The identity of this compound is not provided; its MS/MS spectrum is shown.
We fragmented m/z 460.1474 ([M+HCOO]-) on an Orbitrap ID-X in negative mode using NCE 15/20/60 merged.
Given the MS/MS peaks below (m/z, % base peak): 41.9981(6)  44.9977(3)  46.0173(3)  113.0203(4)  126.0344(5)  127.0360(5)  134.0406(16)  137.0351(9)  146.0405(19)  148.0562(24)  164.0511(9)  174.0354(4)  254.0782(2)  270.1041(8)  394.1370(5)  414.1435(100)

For [M+HCOO]- the neutral molecule weighs 460.1474 - 44.9982 = 415.1492.
Within 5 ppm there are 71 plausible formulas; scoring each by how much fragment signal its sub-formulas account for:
C15H17F4N9O -0.1 ppm, 55%
C17H23F2N5O3S +0.6 ppm, 55%
C25H19F2N3O -1.0 ppm, 55%
C17H21ClF3N7 -1.7 ppm, 54%
C22H20F3N3O2 -3.8 ppm, 55%
Product-ion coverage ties C22H20F3N3O2 with C15H17F4N9O; formula assigned as C22H20F3N3O2 (-3.8 ppm, RDBE 13).
MS2 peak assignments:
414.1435 C22H19F3N3O2-, loss of formic acid from the adduct (CH2O2)
148.0562 C9H7FN-, loss of C14H14F2N2O4
146.0405 C9H5FN-, loss of C14H16F2N2O4
137.0351 C6H5N2O2-, loss of C17H16F3NO2
134.0406 C8H5FN-, loss of C15H16F2N2O4
Structural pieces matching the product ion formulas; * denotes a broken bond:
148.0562 *Cc1c[nH]c2ccc(F)cc12
146.0405 *Cc1c[nH]c2ccc(F)cc12
137.0351 *C(=O)NC1CCCN(*)C1=O
134.0406 *c1c[nH]c2ccc(F)cc12
Output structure O=C(Cc1c[nH]c2ccc(F)cc12)NC1CCCN(Cc2ccc(F)cc2F)C1=O, formula C22H20F3N3O2.
